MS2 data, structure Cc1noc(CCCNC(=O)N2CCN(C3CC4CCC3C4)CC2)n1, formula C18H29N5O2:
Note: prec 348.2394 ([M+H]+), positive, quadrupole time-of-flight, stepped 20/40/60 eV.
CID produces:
{"peak_list": [[87.0920, 8], [95.0862, 17], [179.1552, 2], [181.1706, 100], [207.1503, 9], [348.2399, 16]]}
Ion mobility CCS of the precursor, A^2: 177.9
